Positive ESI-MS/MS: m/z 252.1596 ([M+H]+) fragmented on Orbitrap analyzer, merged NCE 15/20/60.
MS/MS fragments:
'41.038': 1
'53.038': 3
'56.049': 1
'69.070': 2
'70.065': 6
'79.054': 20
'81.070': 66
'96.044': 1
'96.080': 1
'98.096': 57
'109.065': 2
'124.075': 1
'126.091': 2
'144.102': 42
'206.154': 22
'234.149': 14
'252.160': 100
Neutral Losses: CH2O2 (formic acid (or H2O + CO)) to 206.154
Formula: C14H21NO3
Smiles: CC1(C(=O)O)CCCN(C(=O)C2CC=CCC2)C1
